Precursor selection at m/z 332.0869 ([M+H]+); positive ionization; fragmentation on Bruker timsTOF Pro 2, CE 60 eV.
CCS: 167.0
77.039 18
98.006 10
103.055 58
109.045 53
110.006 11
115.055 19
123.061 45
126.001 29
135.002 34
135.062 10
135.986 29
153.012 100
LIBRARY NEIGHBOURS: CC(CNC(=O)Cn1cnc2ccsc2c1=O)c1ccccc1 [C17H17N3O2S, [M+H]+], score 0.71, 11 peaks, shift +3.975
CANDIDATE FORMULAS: C16H14FN3O2S (+1.7 ppm), C13H15F2N3O3S (-1.8 ppm), C19H13N3OS (+5.1 ppm), C10H19ClFN3O4S (+8.3 ppm), C13H10FN7O3 (-9.9 ppm); 73 CHNOPSFCl formulas within 10 ppm
FORMULA: C16H14FN3O2S
FRAGMENTS: 135.986 C6H2NOS+, 123.061 C8H8F+, 109.045 C7H6F+, 103.055 C8H7+, 77.039 C6H5+
DIAGNOSTIC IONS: 109.045 = fluorobenzyl, 77.039 = phenyl
GROUPS: amide; benzene ring; thiophene; pyrimidine; aryl fluoride
SMILES: O=C(Cn1cnc2ccsc2c1=O)NCCc1ccc(F)cc1
